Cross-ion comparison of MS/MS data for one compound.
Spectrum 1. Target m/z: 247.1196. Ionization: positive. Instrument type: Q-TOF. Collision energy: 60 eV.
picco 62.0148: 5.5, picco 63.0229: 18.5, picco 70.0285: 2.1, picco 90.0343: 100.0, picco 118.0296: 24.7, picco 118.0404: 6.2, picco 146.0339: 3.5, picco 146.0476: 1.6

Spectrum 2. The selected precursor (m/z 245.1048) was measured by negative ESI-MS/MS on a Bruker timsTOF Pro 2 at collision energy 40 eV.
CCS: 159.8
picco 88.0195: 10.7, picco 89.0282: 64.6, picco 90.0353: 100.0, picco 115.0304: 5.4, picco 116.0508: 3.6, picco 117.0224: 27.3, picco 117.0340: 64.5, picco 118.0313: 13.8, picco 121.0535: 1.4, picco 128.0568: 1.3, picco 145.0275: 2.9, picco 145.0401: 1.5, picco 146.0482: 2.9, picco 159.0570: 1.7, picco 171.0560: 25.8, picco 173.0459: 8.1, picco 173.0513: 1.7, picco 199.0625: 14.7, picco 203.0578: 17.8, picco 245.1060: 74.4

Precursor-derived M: 246.1123 from 247.1196 as [M+H]+, 246.1121 from 245.1048 as [M-H]-.
1. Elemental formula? C12H14N4O2
2. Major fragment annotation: from the [M-H]- precursor, 203.0578 C9H7N4O2-; 199.0625 C10H7N4O-; 173.0459 C8H5N4O-; 90.0353 C6H4N-
3. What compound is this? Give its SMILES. CC1COCCN1C(=O)c1ccc2[nH]nnc2c1
